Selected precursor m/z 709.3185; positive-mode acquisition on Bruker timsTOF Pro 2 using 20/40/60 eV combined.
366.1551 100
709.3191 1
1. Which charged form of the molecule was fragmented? [2M+Na]+
2. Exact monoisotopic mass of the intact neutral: 343.1644
3. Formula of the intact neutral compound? C17H21N5O3
